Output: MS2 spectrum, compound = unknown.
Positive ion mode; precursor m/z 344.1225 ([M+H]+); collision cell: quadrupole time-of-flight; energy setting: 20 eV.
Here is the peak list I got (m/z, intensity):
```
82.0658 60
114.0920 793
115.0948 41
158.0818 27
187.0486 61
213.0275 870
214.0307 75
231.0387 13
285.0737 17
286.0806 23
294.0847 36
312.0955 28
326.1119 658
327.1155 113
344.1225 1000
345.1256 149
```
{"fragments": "326.1119 C15H15F3N3O2+, 213.0275 C9H4F3N2O+, 114.0920 C6H12NO+", "formula": "C15H16F3N3O3", "groups": "amide, alcohol, methoxy, pyridine, pyrrolidine, imidazole, trifluoromethyl", "smiles": "COC1CC(CO)N(C(=O)c2nc(C(F)(F)F)n3ccccc23)C1"}
